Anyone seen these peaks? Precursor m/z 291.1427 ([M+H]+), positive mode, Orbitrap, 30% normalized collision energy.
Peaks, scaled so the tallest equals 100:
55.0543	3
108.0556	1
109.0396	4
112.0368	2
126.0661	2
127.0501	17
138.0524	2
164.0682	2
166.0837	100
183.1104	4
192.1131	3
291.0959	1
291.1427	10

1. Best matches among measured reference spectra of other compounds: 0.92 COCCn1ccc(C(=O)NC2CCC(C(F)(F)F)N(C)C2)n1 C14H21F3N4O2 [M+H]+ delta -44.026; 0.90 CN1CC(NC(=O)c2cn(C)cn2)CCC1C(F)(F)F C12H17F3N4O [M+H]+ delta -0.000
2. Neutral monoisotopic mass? 290.1354
3. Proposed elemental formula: C12H17F3N4O
4. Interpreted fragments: 192.1131 C10H14N3O+; 183.1104 C7H14F3N2+; 166.0837 C7H11F3N+; 109.0396 C5H5N2O+
5. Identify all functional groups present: amide, tertiary amine, piperidine, imidazole, trifluoromethyl
6. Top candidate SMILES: Cc1ncc(C(=O)NC2CCN(CC(F)(F)F)CC2)[nH]1
